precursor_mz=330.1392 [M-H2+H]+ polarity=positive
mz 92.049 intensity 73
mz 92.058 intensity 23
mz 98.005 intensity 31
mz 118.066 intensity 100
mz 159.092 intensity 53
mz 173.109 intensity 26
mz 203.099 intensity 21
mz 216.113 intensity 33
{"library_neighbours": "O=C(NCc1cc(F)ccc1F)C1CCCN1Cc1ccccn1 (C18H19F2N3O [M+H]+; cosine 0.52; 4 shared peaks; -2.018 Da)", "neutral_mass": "331.1467", "candidate_formulas": "C12H24ClF2N3O3 (+0.4 ppm), C14H28Cl2FNO2 (-1.6 ppm), C16H21N5OS (+2.7 ppm), C18H19F2N3O (-6.2 ppm), C13H17N9O2 (-8.9 ppm); 43 CHNOPSFCl formulas within 10 ppm", "formula": "C16H21N5OS", "groups": "tertiary amine; urea; pyridine; pyrrolidine; thiazole", "smiles": "CN1CCC(CNC(=O)NCc2cscn2)C1c1cccnc1", "instrument": "Bruker timsTOF Pro 2", "collision_energy": "40 eV", "ccs": "145.7"}
